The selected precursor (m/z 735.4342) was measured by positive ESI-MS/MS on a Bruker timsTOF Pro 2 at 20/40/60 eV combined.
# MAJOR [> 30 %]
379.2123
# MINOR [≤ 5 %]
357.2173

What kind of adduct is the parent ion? [2M+Na]+
Deduce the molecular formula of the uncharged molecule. C20H28N4O2
